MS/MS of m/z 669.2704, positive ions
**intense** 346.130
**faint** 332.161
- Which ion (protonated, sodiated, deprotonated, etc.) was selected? [2M+Na]+
- MolecularFormula: C16H22ClN3O2
- MS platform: Bruker timsTOF Pro 2
- Energy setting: 20/40/60 eV combined
- CCS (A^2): 256.8
